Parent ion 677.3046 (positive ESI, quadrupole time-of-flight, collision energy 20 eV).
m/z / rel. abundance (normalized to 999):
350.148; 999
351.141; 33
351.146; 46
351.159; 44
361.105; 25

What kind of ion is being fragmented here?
[2M+Na]+
Monoisotopic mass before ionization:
327.1583
Suggest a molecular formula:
C18H21N3O3
Top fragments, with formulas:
350.148 C18H21N3NaO3+
